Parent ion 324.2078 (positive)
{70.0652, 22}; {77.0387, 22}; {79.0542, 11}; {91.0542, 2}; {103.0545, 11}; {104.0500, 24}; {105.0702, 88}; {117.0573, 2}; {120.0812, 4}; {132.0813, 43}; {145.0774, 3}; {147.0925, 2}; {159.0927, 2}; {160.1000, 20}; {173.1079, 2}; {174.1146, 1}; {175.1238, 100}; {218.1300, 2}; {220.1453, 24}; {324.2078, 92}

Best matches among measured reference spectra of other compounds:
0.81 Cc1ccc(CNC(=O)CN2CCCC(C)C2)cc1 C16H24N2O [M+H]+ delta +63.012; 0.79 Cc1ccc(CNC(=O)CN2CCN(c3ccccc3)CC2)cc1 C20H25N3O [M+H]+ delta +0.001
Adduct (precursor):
[M+H]+
Formulas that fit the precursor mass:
C20H25N3O (+2.4 ppm), C19H30ClNO (-3.3 ppm), C17H29N3OS (-8.1 ppm), C13H30N3O4P (+9.7 ppm); 16 CHNOPSFCl formulas within 10 ppm
Which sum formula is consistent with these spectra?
C20H25N3O
Top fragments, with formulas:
220.1453 C12H18N3O+, 175.1238 C11H15N2+, 160.1000 C10H12N2+, 132.0813 C9H10N+, 105.0702 C8H9+, 104.0500 C7H6N+, 77.0387 C6H5+, 70.0652 C4H8N+
Proposed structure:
C1CN(c2ccccc2)CCN1CC(=O)NC(C)c1ccccc1
What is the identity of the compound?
N-(1-phenylethyl)-2-(4-phenylpiperazin-1-yl)acetamide
Instrument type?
Bruker timsTOF Pro 2
Which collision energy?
stepped 20/40/60 eV
CCS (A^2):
182.5
